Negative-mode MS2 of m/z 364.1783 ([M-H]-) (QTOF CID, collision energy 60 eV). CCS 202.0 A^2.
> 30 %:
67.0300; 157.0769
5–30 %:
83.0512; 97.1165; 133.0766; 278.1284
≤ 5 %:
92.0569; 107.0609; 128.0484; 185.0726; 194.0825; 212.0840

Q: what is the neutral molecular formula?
C20H23N5O2
Which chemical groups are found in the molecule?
amide, alcohol, benzene ring, pyrazole
Propose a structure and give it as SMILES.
Cc1c(C)nnc2ccc(C(=O)NC3CC(Cn4cccn4)CC3O)cc12
